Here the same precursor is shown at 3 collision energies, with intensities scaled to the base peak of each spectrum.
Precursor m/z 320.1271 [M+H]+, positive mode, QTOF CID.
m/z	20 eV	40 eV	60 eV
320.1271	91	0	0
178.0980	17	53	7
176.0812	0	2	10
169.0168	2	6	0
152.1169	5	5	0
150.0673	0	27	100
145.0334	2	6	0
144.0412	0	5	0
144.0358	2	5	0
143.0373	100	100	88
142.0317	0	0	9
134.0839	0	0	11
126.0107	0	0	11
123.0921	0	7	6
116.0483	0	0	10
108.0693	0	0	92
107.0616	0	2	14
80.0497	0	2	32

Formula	C15H18ClN5O
Smiles	Clc1c(NC(=O)NCc2ccnc(NCC)c2)ccnc1C
